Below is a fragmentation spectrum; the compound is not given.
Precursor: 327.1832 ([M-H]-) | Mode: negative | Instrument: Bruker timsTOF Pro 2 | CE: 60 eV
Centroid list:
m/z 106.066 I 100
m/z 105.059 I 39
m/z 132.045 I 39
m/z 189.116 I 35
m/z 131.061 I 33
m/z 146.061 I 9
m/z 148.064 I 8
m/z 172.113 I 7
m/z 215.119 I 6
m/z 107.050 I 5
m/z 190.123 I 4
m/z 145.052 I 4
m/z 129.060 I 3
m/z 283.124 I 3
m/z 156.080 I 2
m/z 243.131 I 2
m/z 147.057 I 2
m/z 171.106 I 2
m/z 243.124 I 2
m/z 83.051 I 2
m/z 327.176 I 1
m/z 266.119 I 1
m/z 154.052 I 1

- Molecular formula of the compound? C18H24N4O2
- Groups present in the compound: amide; benzene ring; pyrazole
- Annotated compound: 3-methyl-N-[(1-methyl-1H-pyrazol-5-yl)methyl]-4-(3-methylbutanamido)benzamide
- Give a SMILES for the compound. Cc1cc(C(=O)NCc2ccnn2C)ccc1NC(=O)CC(C)C
